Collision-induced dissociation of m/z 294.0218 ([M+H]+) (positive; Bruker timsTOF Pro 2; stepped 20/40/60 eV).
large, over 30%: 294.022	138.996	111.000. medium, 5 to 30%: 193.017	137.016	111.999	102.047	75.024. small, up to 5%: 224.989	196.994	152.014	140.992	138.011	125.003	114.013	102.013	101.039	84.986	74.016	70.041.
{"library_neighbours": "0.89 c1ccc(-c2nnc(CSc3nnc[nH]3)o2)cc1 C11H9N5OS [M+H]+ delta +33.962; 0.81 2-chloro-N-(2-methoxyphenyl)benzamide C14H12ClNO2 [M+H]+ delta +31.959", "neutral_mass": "293.0138", "candidate_formulas": "C8H9ClFN5O2S (-1.5 ppm), C11H8ClN5OS (+2.4 ppm), C9HF6N5 (+3.1 ppm), C6H14ClFN3O3PS (-7.1 ppm), C16H4FNO4 (+7.1 ppm); 54 CHNOPSFCl formulas within 10 ppm", "formula": "C11H8ClN5OS", "smiles": "Clc1ccc(-c2nnc(CSc3nnc[nH]3)o2)cc1", "name": "2-(4-chlorophenyl)-5-[(4H-1,2,4-triazol-3-ylsulfanyl)methyl]-1,3,4-oxadiazole"}
